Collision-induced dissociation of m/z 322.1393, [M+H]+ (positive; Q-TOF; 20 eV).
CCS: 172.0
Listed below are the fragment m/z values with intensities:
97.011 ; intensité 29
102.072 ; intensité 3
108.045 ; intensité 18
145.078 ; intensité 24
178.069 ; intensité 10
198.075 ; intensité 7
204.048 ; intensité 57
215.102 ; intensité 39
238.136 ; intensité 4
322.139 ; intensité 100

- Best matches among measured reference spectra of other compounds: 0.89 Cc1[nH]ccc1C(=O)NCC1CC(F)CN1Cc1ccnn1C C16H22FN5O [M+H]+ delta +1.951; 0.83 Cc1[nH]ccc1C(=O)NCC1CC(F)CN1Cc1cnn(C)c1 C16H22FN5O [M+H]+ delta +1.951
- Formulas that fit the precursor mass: C21H17F2N (-2.7 ppm), C16H20FN3OS (+2.8 ppm), C11H20F5N3S (+6.9 ppm); 42 CHNOPSFCl formulas within 10 ppm
- What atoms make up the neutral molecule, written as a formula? C16H20FN3OS
- What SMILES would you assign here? c1(CN2CC(F)CC2CNC(=O)c2cc[nH]c2C)cccs1
